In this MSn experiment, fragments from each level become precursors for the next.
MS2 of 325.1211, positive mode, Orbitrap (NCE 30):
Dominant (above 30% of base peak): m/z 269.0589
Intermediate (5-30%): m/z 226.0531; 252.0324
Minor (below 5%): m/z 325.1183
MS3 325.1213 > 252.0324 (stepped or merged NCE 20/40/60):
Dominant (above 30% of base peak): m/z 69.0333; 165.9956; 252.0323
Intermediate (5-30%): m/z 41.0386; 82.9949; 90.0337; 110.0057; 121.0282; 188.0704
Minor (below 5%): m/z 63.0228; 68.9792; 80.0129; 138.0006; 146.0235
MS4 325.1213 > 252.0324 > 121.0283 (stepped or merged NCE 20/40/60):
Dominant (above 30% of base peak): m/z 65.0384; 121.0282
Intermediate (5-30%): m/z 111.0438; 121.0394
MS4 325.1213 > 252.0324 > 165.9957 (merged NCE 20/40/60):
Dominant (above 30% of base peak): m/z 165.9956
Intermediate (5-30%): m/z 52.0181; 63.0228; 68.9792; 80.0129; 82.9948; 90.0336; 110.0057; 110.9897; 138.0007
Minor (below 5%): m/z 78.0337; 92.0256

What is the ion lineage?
C15H21N2O4S+ -(C4H11N)-> C11H10NO4S+ -(C4H6O2)-> C7H4NO2S+
Question: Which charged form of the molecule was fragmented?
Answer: [M+H]+
Question: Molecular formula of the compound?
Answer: C15H20N2O4S
Question: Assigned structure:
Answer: CC1CS(=O)(=O)N(c2ccc(C(=O)NC(C)(C)C)cc2)C1=O
